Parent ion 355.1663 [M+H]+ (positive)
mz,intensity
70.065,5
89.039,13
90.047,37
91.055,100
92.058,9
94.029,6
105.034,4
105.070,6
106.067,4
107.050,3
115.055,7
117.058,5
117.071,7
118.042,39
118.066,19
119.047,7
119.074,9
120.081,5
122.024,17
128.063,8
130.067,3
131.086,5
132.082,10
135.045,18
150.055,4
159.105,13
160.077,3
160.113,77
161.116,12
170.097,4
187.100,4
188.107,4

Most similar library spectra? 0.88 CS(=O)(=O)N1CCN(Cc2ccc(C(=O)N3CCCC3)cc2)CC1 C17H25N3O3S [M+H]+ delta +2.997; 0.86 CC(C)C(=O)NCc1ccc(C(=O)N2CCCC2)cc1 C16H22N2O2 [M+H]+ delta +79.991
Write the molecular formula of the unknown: C20H22N2O4
Substructures: ester; amide; benzene ring; pyridine; pyrrolidine
In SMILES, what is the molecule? C1CCCN1C(=O)c1ccc(COC(=O)c2cccnc2OCC)cc1
Instrument: Bruker timsTOF Pro 2
Which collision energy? 60 eV
Collision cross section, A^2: 194.1
